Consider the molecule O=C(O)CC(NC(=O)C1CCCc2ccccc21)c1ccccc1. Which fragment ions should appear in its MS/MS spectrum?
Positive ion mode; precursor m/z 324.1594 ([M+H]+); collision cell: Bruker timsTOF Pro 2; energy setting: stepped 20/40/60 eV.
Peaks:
324.1604   3.2 C20H22NO3+ | 264.1387   5.4 C18H18NO+ | 176.1075   26.4 C11H14NO+ | 166.0868   9.8 C9H12NO2+ | 149.0601   7.2 C9H9O2+ | 148.0763   3.5 C9H10NO+ | 131.0860   100.0 C10H11+ | 131.0496   7.5 C9H7O+ |
129.0703   4.1 C10H9+ | 116.0624   4.4 C9H8+ | 107.0497   19.3 | 106.0657   14.2 C7H8N+ | 103.0548   5.3 C8H7+ | 91.0547   21.8 C7H7+ | 79.0548   12.4 C6H7+ | 77.0392   4.8 C6H5+
